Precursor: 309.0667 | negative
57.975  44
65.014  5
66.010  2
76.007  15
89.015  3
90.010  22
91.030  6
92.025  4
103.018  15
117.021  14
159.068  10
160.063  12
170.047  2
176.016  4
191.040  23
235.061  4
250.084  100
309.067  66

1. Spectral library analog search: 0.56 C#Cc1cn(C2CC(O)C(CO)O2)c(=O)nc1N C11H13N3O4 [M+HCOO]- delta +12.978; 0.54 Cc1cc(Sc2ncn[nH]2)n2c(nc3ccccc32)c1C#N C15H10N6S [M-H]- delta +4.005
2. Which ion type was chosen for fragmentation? [M-H]-
3. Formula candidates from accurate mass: C8H17ClF2N2O6 (-1.1 ppm), C13H10N8S (-3.0 ppm), C15H10F4N2O (+3.4 ppm), C9H12F6N2O3 (-4.0 ppm), C9H12F2N4O6 (+4.8 ppm); 34 CHNOPSFCl formulas within 5 ppm
4. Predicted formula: C13H10N8S
5. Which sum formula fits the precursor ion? C13H9N8S-
6. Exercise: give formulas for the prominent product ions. 191.040 C8H7N4S-; 103.018 C5HN3-; 90.010 C4N3-
7. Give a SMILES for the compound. Cn1c(Sc2ncc(C#N)c(N)n2)nnc1-c1ccncc1
8. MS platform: Orbitrap ID-X, MSn scans merged into one pseudo-MS2
9. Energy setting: NCE 20/30/40/60 merged
